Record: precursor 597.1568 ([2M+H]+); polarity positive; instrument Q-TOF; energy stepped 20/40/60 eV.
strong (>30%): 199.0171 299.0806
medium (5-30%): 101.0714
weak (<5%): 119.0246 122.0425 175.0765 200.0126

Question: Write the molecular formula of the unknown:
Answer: C11H14N4O4S
Question: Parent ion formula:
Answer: C22H29N8O8S2+
Question: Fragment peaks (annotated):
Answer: 299.0806 C11H15N4O4S+, 199.0171 C7H7N2O3S+, 101.0714 C4H9N2O+
Question: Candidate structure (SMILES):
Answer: CS(=O)(=O)c1ccc(NC(=O)N2CCNC(=O)C2)cn1
